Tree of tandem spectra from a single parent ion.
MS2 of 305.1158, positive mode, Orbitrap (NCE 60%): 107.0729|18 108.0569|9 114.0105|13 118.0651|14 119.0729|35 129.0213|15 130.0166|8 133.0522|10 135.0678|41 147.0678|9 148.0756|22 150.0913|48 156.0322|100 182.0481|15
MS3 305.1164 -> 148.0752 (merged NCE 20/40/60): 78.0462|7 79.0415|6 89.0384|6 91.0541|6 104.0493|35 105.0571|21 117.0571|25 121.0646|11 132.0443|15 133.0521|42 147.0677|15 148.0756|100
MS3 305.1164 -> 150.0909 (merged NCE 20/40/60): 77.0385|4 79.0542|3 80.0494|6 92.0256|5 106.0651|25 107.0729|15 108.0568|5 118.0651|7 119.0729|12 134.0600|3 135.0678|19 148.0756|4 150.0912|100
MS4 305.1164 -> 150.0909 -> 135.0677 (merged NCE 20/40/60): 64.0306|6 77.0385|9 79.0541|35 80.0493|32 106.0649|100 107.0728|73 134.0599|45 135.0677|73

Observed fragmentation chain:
C15H18ClN4O+ -(C6H8ClN3)-> C9H10NO+
C15H18ClN4O+ -(C6H6ClN3)-> C9H12NO+ -(CH3)-> C8H9NO+
1. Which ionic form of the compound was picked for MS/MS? [M+H]+
2. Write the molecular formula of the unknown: C15H17ClN4O
3. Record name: 5-chloro-2-[4-(3-methoxyphenyl)piperazin-1-yl]pyrimidine
4. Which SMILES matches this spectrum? COc1cccc(N2CCN(c3ncc(Cl)cn3)CC2)c1
